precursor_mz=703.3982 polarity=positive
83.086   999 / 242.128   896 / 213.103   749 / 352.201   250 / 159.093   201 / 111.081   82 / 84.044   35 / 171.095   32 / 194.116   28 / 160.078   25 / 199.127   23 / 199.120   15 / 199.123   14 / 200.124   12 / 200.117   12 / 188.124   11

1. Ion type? [2M+H]+
2. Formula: C21H25N3O2
3. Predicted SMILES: O=C(C1CCCCC1)N1CC(c2nc(-c3ccc4c(c3)CCC4)no2)C1
4. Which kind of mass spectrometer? Bruker timsTOF Pro 2
5. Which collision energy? 60 eV
6. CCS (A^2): 273.1
